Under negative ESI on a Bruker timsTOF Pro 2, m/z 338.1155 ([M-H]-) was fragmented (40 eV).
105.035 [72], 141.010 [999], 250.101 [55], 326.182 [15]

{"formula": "C17H22ClNO4", "fragments": "250.101 C14H17ClNO-; 141.010 C7H6ClO-; 105.035 C7H5O-", "rdbe": "7", "smiles": "Cc1cc(Cl)ccc1OCC(=O)NCC1CC2CC1C(O)C2O", "name": "rac-2-(4-chloro-2-methylphenoxy)-N-{[(1R,2S,4R,5S,6R)-5,6-dihydroxybicyclo[2.2.1]heptan-2-yl]methyl}acetamide"}
